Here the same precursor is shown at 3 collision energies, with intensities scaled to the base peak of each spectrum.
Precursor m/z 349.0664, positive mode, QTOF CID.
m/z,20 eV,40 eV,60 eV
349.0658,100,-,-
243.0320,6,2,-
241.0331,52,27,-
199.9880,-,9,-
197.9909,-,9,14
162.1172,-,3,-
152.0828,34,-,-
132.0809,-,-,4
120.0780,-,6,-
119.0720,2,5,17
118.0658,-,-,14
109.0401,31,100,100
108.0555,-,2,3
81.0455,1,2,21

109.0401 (C5H5N2O+) becomes the base peak at high energy, while 349.0658 (C15H18BrN4O+) holds that role at low energy.
Q: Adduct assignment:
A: [M+H]+
Q: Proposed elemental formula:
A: C15H17BrN4O
Q: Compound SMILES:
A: Cc1nc(C(=O)N2CCN(c3cccc(Br)c3)CC2)c[nH]1
